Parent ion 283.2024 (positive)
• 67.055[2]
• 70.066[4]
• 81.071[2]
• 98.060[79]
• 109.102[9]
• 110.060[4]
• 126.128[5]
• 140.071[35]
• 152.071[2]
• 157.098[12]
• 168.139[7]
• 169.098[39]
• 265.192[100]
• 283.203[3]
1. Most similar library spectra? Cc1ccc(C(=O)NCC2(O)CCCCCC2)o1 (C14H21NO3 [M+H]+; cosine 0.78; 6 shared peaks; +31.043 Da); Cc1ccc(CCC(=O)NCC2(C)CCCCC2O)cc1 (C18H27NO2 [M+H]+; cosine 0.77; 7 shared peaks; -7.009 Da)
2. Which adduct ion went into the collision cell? [M+H]+
3. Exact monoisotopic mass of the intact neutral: 282.1943
4. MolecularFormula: C15H26N2O3
5. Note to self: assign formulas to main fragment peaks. 265.192 C15H25N2O2+; 169.098 C8H13N2O2+; 98.060 C5H8NO+
6. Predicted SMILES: CC1(C)CCCC1(O)CNC(=O)CC1CCCC(=O)N1
7. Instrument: Bruker timsTOF Pro 2
8. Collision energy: stepped 20/40/60 eV
